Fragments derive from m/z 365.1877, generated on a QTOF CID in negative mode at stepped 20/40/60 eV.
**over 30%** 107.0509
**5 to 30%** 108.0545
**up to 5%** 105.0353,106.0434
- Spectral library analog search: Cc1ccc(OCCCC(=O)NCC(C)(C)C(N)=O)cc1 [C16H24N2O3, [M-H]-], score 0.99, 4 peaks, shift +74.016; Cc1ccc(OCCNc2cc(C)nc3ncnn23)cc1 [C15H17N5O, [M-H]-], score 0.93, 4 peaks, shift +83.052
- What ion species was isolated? [M-H]-
- Candidate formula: C22H26N2O3
- Major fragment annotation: 107.0509 C7H7O-
- Which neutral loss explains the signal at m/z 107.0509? C15H18N2O2
- In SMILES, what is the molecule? C(CCC(=O)Nc1ccc(C(=O)N2CCCC2)cc1)Oc1ccc(C)cc1
